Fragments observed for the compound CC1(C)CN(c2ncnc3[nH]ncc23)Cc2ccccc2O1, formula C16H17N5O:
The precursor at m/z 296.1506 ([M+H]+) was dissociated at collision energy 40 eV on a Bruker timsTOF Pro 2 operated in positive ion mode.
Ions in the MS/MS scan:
190.1096/100(C9H12N5+) 149.0829/18 109.0516/13 136.0625/10(C5H6N5+) 163.0985/7 135.0671/6 121.0517/4(C5H5N4+) 72.0819/4(C4H10N+) 148.0628/4(C6H6N5+) 296.1522/3(C16H18N5O+)
173.0830/2(C9H9N4+)
CCS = 167.9
